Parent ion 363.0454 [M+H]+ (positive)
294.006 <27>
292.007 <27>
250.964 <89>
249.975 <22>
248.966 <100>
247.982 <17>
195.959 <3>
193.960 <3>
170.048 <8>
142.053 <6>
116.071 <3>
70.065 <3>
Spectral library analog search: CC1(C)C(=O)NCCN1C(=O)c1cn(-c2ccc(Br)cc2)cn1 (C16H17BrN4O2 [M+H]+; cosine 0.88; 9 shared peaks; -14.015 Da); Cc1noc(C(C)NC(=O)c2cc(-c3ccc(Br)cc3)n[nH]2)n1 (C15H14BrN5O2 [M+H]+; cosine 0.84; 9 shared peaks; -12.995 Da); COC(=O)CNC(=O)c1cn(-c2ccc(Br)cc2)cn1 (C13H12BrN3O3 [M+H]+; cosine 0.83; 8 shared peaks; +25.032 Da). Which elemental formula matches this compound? C15H15BrN4O2. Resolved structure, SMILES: CC1C(=O)NCCN1C(=O)c1cn(-c2ccc(Br)cc2)cn1. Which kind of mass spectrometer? Bruker timsTOF Pro 2. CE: 40 eV. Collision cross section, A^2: 182.0.
